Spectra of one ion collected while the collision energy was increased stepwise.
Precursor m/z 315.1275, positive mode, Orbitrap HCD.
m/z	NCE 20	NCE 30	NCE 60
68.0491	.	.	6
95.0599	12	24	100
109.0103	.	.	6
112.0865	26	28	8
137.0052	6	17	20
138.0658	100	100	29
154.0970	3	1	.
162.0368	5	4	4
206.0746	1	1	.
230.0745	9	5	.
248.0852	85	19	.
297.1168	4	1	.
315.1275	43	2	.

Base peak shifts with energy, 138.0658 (C6H8N3O+) first, then 95.0599 (C5H7N2+) at the top of the ramp.
adduct	[M+H]+
formula	C16H18N4OS
smiles	O=C(CC(c1ccsc1)n1cccc1)NCCc1cnc[nH]1
